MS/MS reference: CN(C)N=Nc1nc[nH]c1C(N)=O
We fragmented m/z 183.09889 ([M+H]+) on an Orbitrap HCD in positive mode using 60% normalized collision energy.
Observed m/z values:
**Strong, > 30 %** 65.01310 [C3HN2+]; 68.03656 [C3H4N2+]
**Medium, 5–30 %** 123.04237; 68.01280; 55.02884 [C2H3N2+]; 67.02876 [C3H3N2+]; 80.03657; 46.06496 [C2H8N+]
